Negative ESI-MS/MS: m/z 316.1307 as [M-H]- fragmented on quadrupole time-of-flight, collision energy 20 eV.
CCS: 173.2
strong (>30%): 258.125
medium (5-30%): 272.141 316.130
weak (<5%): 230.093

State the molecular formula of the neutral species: C16H19N3O4. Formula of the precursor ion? C16H18N3O4-. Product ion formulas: 272.141 C15H18N3O2-, 258.125 C14H16N3O2-. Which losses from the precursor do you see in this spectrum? CO2 (carbon dioxide) to 272.141. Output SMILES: Cc1cc(OCC(=O)O)ccc1NC(=O)c1ccn(C(C)C)n1.
